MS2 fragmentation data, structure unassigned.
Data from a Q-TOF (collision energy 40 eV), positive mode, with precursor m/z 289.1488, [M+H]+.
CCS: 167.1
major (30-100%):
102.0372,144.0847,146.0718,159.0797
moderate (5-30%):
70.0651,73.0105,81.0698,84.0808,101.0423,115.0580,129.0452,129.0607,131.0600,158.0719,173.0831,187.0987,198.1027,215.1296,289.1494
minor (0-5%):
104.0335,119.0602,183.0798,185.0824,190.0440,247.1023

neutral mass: 288.1409
precursor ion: C15H21N4S+
formula: C15H20N4S
rdbe: 8
smiles: CC1CN(Cc2nc(N)c3ccccc3n2)CC(C)S1
name: 2-[(2,6-dimethylthiomorpholin-4-yl)methyl]quinazolin-4-amine
